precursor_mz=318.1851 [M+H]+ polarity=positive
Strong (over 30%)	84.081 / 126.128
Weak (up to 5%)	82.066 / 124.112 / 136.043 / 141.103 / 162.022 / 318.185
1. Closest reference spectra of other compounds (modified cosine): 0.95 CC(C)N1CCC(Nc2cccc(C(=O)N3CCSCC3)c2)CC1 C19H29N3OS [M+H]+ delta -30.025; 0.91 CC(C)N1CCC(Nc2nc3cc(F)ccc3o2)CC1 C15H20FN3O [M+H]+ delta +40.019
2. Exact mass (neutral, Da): 317.1773
3. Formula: C14H27N3O3S
4. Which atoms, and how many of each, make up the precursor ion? C14H28N3O3S+
5. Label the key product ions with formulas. 126.128 C8H16N+; 84.081 C5H10N+
6. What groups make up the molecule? sulfone; tertiary amine; urea; piperidine
7. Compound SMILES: CC(C)N1CCC(N(C)C(=O)N2CCS(=O)(=O)CC2)CC1
8. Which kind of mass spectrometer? Bruker timsTOF Pro 2
9. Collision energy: 40 eV
10. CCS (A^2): 170.7
